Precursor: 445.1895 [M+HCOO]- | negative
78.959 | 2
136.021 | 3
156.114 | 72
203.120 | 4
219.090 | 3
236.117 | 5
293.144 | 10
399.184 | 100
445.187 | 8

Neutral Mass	400.1911
Formula	C21H25FN4O3
Fragments	399.184 C21H24FN4O3-; 156.114 C7H14N3O-
Smiles	CNC(=O)NC1CCN(C(=O)NCc2ccccc2Oc2cccc(F)c2)CC1
Instrument	Bruker timsTOF Pro 2
Collision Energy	stepped 20/40/60 eV
Ccs	205.9
